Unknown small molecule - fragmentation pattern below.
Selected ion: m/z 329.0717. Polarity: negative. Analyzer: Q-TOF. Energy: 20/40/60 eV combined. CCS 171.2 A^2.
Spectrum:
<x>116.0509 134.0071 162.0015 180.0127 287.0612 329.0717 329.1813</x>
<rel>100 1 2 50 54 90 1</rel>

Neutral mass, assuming [M-H]-: 329.0717 + 1.0073 = 330.0790 Da.
Within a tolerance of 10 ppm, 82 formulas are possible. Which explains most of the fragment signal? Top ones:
C15H14N4O3S +1.0 ppm, 100%
C14H16ClFN2O4 +2.2 ppm, 100%
C10H9F3N8O2 -3.3 ppm, 100%
C12H12F2N4O5 +4.2 ppm, 100%
Fragments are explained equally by C15H14N4O3S and C10H9F3N8O2; identified formula C15H14N4O3S (+1.0 ppm, RDBE 11).
With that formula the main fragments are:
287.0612 C13H11N4O2S-, loss of ketene (C2H2O)
180.0127 C8H6NO2S-, loss of C7H7N3O
116.0509 C8H6N-, loss of C7H7N3O3S
These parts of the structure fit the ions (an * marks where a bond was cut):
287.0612 *Nc1ncccc1NS(=O)(=O)c1cc(C#N)ccc1C
180.0127 *S(=O)(=O)c1cc(C#N)ccc1C
116.0509 *c1cc(C#N)ccc1C
So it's CC(=O)Nc1ncccc1NS(=O)(=O)c1cc(C#N)ccc1C, which fits C15H14N4O3S.
